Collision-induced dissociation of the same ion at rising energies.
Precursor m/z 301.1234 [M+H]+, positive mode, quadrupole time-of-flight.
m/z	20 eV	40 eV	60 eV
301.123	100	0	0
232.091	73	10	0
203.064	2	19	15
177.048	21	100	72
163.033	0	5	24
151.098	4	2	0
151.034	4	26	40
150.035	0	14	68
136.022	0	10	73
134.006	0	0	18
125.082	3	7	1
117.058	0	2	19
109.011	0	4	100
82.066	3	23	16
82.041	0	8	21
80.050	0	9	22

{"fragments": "232.091 C12H14N3S+, 203.064 C11H11N2S+, 177.048 C9H9N2S+, 163.033 C8H7N2S+, 151.034 C7H7N2S+, 136.022 C7H6NS+, 134.006 C7H4NS+, 82.066 C5H8N+", "formula": "C14H16N6S", "smiles": "c1ccc2sc(N3CCN(Cc4nc[nH]n4)CC3)nc2c1"}
